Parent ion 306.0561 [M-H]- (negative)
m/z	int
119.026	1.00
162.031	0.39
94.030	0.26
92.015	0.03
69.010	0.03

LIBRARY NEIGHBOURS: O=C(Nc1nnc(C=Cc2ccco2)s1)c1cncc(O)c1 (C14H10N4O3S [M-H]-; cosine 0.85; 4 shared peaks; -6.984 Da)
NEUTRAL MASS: 307.0627
CANDIDATE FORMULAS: C7H12F3N3O7 (+2.1 ppm), C13H13N3O4S (+2.3 ppm), C16H12F3NS (-2.9 ppm), C8H20Cl2N3O3P (+4.7 ppm), C19H8F3N (+8.1 ppm); 61 CHNOPSFCl formulas within 10 ppm
FORMULA: C13H13N3O4S
SMILES: CCOC(=O)c1sc(NC(=O)c2ccc(=O)[nH]c2)nc1C
NAME: ethyl 4-methyl-2-(6-oxo-1,6-dihydropyridine-3-amido)-1,3-thiazole-5-carboxylate
INSTRUMENT: Bruker timsTOF Pro 2
COLLISION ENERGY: 60 eV
CCS: 173.7
